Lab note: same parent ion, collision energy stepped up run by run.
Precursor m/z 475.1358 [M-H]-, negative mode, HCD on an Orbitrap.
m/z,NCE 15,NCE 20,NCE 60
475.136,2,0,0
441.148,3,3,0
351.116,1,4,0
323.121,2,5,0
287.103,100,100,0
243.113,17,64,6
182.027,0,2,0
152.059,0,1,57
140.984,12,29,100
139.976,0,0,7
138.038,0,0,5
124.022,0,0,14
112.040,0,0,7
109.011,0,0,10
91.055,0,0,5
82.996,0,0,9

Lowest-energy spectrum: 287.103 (C15H15N2O4-) on top. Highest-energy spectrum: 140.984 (C6H5S2-) on top.
Base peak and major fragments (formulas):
287.103 C15H15N2O4-, 243.113 C14H15N2O2-, 140.984 C6H5S2-, 124.022 C6H6NS-
Which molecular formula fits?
C23H28N2O5S2
What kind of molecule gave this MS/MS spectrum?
Organic acids and derivatives > Carboxylic acids and derivatives > Amino acids, peptides, and analogues
Give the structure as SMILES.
c1(CCC(NC2CSC(c3cccs3)CN(CC(=O)O)C2=O)C(=O)OCC)ccccc1
Name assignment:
Temocapril
